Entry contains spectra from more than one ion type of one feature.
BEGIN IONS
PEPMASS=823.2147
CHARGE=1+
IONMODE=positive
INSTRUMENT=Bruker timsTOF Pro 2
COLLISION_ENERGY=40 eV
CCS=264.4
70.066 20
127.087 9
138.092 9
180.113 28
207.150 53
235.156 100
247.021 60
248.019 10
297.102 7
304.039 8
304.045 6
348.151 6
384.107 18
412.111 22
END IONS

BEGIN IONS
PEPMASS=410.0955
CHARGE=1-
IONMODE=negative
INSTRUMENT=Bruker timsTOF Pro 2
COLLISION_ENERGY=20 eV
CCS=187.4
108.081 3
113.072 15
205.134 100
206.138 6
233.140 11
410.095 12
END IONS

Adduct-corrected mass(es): 411.1037 from 823.2147 as [2M+H]+, 411.1028 from 410.0955 as [M-H]-.
FORMULA: C16H21N5O4S2
FRAGMENTS: from the [2M+H]+ precursor, 412.111 C16H22N5O4S2+, 247.021 C8H11N2O3S2+, 235.156 C12H19N4O+, 207.150 C12H19N2O+, 180.113 C9H14N3O+
SMILES: C1CCN(S(=O)(=O)c2sc(=O)[nH]c2C)C1C(=O)NCCC1(CCC#C)N=N1
